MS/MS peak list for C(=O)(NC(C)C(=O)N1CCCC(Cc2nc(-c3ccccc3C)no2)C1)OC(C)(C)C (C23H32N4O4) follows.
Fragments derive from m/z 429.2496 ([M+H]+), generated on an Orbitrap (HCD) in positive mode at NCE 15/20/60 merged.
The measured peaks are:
minor [up to 5%]: 108.0804 [C7H10N+]; 109.0644 [C7H9O+]
intermediate [5 to 30%]: 44.0493 [C2H6N+]; 83.0488 [C5H7O+]; 258.1604 [C15H20N3O+]
dominant [over 30%]: 126.0910 [C7H12NO+]; 329.1974 [C18H25N4O2+]
